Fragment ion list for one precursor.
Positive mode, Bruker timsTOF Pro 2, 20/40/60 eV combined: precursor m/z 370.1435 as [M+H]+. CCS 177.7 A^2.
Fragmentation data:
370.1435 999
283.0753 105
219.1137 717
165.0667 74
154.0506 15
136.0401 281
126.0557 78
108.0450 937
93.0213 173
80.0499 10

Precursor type [M+H]+; M(neutral) = 370.1435 - 1.0073 = 369.1362 Da.
Mass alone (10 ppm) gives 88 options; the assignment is C16H23N3O5S, error +1.0 ppm, RDBE 7.
Diagnostic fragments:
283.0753 C12H15N2O4S+, loss of morpholine (C4H9NO)
219.1137 C12H15N2O2+, loss of C4H9NO3S
165.0667 C8H9N2O2+, loss of C8H15NO3S
136.0401 C7H6NO2+, loss of C9H18N2O3S
108.0450 C6H6NO+, loss of C10H18N2O4S
93.0213 C5H3NO+, loss of C11H21N2O4S
Which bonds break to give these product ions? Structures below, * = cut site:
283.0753 *S(=O)(=O)C1CCCN(C(=O)c2cccc(OC)n2)C1
219.1137 *C1CCCN(C(=O)c2cccc(OC)n2)C1
136.0401 *C(=O)c1cccc(OC)n1
108.0450 *c1cccc(OC)n1
It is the C16H23N3O5S compound drawn as COc1cccc(C(=O)N2CCCC(S(=O)(=O)N3CCOCC3)C2)n1.
The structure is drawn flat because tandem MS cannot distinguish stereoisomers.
